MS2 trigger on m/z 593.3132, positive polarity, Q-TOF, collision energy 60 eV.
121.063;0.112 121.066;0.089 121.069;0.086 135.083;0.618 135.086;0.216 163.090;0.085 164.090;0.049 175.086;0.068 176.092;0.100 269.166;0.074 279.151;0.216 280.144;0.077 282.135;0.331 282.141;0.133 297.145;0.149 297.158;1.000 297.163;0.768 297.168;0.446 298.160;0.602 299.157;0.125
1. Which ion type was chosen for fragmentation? [2M+H]+
2. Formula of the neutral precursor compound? C18H20N2O2
3. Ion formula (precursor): C36H41N4O4+
4. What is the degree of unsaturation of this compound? 10
5. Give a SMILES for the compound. COc1cc(CNc2ccc3c(c2)CCNC3=O)ccc1C
